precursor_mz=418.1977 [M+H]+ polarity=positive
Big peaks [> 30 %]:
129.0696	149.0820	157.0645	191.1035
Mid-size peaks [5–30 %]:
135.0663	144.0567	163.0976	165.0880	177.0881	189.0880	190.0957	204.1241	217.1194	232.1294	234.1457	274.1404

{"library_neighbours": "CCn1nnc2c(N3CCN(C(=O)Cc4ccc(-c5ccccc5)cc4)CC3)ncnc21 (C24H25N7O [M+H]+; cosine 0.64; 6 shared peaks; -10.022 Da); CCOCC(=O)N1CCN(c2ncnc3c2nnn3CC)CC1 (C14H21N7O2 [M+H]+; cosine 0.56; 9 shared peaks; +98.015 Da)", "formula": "C22H23N7O2", "groups": "amide; benzene ring; piperazine; pyrimidine", "smiles": "CCn1nnc2c(N3CCN(C(=O)COc4ccc5ccccc5c4)CC3)ncnc21", "instrument": "Orbitrap ID-X", "collision_energy": "45% (normalized)"}
